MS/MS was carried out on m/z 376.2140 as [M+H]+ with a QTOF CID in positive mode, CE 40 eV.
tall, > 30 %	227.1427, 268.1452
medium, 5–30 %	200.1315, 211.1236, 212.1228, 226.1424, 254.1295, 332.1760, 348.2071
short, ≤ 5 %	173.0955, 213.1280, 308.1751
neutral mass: 375.2059
neutral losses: N2 (nitrogen) to 348.2071
formula: C22H25N5O
rdbe: 13
groups: amide; benzene ring; imidazole; alkyne
smiles: c12nc(-c3cccc(NC(=O)CCC4(CCC#C)N=N4)c3)cn1CCCC2C
